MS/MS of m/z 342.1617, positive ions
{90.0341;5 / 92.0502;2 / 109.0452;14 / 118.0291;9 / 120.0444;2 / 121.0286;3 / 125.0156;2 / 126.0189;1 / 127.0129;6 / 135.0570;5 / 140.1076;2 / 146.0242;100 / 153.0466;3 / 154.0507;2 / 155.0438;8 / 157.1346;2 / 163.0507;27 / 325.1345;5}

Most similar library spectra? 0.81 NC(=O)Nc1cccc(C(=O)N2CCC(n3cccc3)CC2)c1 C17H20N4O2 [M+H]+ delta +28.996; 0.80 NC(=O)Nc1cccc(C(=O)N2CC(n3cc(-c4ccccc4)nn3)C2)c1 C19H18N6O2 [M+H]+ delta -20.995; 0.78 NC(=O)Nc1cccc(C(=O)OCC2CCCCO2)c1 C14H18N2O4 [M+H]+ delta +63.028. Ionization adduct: [M+H]+. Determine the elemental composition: C19H20FN3O2. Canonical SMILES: NC(=O)Nc1cccc(C(=O)N2CCCC2Cc2ccc(F)cc2)c1. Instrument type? Bruker timsTOF Pro 2. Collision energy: 40 eV. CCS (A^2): 178.1.
